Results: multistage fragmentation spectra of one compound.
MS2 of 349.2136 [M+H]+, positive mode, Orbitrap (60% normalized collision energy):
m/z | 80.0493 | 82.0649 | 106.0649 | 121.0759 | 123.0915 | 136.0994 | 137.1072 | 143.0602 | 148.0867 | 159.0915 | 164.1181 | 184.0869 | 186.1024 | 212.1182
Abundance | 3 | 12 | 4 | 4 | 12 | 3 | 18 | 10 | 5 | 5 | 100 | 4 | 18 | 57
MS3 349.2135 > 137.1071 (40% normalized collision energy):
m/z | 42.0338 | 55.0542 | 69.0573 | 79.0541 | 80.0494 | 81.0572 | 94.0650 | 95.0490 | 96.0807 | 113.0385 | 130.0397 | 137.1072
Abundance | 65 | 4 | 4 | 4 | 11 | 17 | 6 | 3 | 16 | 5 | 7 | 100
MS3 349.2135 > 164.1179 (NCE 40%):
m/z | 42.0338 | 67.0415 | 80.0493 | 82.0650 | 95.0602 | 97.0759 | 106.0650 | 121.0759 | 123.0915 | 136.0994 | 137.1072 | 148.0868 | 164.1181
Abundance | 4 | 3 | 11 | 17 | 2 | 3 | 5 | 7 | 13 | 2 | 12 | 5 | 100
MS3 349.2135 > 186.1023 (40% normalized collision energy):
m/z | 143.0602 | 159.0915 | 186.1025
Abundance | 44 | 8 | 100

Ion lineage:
C20H25N6+ -(C11H11N3)-> C9H14N3+
C20H25N6+ -(C9H13N3)-> C11H12N3+
1. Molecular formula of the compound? C20H24N6
2. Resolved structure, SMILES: Cc1nc(C)c(C)c(N2CCN(c3nc4ccccc4nc3C)CC2)n1
